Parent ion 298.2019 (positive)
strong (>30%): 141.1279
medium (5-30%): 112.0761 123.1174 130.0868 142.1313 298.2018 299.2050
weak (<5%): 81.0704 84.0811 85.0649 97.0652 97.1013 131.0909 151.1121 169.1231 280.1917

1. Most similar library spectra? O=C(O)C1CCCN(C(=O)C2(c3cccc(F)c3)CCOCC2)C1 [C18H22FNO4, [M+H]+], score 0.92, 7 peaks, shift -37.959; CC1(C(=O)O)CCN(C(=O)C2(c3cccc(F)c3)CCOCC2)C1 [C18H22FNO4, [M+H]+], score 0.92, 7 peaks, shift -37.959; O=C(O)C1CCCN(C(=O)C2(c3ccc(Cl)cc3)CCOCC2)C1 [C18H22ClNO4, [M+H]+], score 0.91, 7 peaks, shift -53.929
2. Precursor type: [M+H]+
3. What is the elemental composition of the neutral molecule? C16H27NO4
4. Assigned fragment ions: 141.1279 C9H17O+, 130.0868 C6H12NO2+, 112.0761 C6H10NO+
5. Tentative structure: CC(C)(CC1CCOCC1)C(=O)N1CCCC(C(=O)O)C1
6. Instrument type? Bruker timsTOF Pro 2
7. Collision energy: 20 eV
8. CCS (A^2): 166.8
